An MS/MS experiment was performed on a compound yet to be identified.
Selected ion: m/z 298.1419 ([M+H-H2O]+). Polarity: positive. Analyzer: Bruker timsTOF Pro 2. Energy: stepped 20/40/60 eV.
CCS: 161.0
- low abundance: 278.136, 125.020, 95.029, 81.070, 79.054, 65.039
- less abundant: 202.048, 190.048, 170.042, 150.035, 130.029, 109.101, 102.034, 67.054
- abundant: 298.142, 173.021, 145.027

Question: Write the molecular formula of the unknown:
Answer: C16H20F3NO2
Question: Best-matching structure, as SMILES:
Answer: O=C(NCC1(O)CCCCCC1)c1ccccc1C(F)(F)F
